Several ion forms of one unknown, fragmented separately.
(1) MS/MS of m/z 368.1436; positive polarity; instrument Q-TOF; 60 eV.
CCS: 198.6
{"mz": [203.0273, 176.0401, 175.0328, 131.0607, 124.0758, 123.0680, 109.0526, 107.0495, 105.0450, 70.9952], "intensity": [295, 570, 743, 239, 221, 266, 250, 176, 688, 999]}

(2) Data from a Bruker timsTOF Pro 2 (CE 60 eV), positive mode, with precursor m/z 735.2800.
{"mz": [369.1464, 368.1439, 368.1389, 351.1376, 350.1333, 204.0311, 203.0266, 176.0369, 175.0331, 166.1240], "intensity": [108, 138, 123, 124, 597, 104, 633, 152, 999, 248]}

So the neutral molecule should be 367.1363 from 368.1436 as [M+H]+; 367.1364 from 735.2800 as [2M+H]+.
Formula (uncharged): C20H21N3O2S. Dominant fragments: from the [M+H]+ precursor, 203.0273 C10H7N2OS+; 176.0401 C9H8N2S+; 175.0328 C9H7N2S+; 124.0758 C7H10NO+; 123.0680 C7H9NO+. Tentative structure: CCCOc1ccc(NC(=O)Cc2csc(-c3cccnc3)n2)c(C)c1.
